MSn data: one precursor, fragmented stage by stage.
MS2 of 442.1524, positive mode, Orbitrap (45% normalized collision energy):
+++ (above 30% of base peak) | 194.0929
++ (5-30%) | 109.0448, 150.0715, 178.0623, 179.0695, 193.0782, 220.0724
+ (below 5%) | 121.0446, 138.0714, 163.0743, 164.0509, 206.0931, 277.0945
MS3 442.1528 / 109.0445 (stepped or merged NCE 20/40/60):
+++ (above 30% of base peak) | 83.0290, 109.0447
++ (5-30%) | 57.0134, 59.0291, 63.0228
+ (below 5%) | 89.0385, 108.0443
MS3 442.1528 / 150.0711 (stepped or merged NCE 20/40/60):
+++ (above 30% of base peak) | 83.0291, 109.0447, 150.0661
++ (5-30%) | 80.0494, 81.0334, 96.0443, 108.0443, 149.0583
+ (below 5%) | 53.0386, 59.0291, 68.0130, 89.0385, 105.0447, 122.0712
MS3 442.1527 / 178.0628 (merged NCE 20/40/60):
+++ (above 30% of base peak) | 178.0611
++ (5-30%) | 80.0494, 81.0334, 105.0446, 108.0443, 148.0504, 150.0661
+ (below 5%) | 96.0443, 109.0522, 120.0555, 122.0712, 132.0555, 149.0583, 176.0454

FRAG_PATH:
C21H21FN5O5+, minus C14H15N5O5 gives C7H6F+
C21H21FN5O5+, minus C12H12N4O5 gives C9H9FN+
{"adduct": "[M+H]+", "formula": "C21H20FN5O5", "smiles": "COc1cc2nc(NC(=O)CN3C(=O)NC(C)(c4ccc(F)cc4)C3=O)[nH]c2cc1OC"}
